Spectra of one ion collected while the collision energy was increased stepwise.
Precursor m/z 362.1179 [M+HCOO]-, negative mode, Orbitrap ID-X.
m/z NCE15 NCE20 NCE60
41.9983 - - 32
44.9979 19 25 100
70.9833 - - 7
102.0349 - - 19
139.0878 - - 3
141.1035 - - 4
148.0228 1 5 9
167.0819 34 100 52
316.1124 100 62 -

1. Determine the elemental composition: C16H19N3O2S
2. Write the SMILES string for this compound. NC(=O)C1CCCCC1NC(=O)Cc1nsc2ccccc12
